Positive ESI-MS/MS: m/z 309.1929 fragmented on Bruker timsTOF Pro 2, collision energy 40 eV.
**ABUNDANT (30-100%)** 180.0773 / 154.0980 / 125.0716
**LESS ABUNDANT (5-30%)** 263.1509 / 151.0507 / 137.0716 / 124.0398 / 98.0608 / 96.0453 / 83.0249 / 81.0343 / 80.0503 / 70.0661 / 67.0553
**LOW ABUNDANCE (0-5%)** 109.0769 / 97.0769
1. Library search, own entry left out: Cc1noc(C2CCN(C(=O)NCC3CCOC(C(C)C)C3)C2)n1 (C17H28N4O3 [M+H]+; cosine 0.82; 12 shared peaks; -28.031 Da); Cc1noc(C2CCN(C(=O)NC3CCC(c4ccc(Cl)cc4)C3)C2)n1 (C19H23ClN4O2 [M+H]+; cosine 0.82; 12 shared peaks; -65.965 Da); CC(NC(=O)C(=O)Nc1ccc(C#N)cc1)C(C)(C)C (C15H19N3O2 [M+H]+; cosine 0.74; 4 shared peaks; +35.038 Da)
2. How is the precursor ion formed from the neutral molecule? [M+H]+
3. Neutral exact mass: 308.1848
4. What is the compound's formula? C15H24N4O3
5. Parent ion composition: C15H25N4O3+
6. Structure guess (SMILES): CCOC1CCCC1NC(=O)N1CCC(c2nc(C)no2)C1
